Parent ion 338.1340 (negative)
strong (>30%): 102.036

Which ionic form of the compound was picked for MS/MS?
[M-H]-
Mass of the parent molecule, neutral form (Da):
339.1405
Candidate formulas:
C14H16F3N7 (-1.9 ppm), C19H21N3OS (+2.2 ppm), C21H22ClNO (+6.7 ppm); 49 CHNOPSFCl formulas within 10 ppm
What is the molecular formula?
C19H21N3OS
What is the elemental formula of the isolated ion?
C19H20N3OS-
Peak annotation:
102.036 C7H4N-
Putative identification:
4-cyano-N-({1-[(thiophen-2-yl)methyl]piperidin-4-yl}methyl)benzamide
Putative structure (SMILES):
N#Cc1ccc(C(=O)NCC2CCN(Cc3cccs3)CC2)cc1
Which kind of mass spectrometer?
Bruker timsTOF Pro 2
Collision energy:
40 eV
Collision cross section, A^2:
193.1
